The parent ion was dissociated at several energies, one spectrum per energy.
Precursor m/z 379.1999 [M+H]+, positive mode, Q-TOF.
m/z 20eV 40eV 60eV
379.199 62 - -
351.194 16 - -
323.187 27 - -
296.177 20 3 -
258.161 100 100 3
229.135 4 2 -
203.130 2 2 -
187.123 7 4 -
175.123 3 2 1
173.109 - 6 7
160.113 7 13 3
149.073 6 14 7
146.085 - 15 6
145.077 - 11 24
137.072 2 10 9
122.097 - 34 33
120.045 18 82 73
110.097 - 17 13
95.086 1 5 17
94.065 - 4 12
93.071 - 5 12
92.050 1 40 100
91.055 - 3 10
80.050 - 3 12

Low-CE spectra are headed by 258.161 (C15H20N3O+); high-CE spectra are headed by 92.050 (C6H6N+).
Fragments	258.161 C15H20N3O+, 149.073 C8H9N2O+, 146.085 C9H10N2+, 145.077 C9H9N2+, 122.097 C8H12N+, 120.045 C7H6NO+, 110.097 C7H12N+, 95.086 C7H11+
Formula	C19H22N8O
Smiles	Cc1cnccc1C(=O)NCC12CCCC1CN(c1ccc3nnnn3n1)C2
